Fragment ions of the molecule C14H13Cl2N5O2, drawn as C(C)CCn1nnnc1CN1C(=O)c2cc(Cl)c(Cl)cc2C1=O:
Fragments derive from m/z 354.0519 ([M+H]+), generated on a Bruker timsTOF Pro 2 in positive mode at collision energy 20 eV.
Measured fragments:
- major: 227.962 [C9H4Cl2NO2+] 254.973 297.990 [C10H6Cl2N5O2+] 354.053 [C14H14Cl2N5O2+]
- moderate: 215.961 [C8H4Cl2NO2+] 311.035
